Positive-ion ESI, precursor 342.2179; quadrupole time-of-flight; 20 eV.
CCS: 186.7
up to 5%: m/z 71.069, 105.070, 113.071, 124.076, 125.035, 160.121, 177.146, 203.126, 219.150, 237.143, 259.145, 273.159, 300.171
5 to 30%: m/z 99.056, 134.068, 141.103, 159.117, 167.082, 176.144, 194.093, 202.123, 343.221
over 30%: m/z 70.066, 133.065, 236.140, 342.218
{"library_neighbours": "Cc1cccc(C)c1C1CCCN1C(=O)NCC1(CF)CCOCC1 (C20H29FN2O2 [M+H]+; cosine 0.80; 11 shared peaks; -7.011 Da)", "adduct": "[M+H]+", "formula": "C20H27N3O2", "fragments": "236.140 C12H18N3O2+, 202.123 C13H16NO+, 70.066 C4H8N+", "diagnostic_ions": "70.066 = pyrrolinium (proline/pyrrolidine immonium)", "name": "2-(2,5-dimethylphenyl)-N-{[3-(propan-2-yl)-1,2-oxazol-5-yl]methyl}pyrrolidine-1-carboxamide", "smiles": "n1oc(CNC(=O)N2CCCC2c2cc(C)ccc2C)cc1C(C)C"}
